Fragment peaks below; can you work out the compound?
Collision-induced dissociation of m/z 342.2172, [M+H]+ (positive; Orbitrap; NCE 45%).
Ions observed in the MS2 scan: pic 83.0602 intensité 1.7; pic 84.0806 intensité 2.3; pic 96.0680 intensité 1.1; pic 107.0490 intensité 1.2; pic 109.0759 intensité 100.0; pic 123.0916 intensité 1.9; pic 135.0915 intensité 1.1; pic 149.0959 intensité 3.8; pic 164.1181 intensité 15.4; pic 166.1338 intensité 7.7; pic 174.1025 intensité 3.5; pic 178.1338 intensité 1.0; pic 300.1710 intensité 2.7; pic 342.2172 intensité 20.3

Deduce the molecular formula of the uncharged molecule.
C20H27N3O2
Which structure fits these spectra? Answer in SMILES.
CC(C)c1ccc(OCC(=O)N2CCC(c3cncn3C)CC2)cc1
